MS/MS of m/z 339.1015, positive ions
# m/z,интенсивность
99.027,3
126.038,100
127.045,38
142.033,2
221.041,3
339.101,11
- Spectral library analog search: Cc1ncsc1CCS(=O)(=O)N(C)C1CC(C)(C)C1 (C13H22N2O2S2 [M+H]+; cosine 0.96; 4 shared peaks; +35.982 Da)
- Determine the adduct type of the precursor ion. [M+H]+
- Which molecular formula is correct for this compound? C13H20F2N2O2S2
- Assigned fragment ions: 127.045 C6H9NS+; 126.038 C6H8NS+
- What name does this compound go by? N-(4,4-difluorocyclohexyl)-N-methyl-2-(4-methyl-1,3-thiazol-5-yl)ethane-1-sulfonamide
- SMILES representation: Cc1ncsc1CCS(=O)(=O)N(C)C1CCC(F)(F)CC1
- Which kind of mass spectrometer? Bruker timsTOF Pro 2
- Which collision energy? 40 eV
- CCS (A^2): 177.6
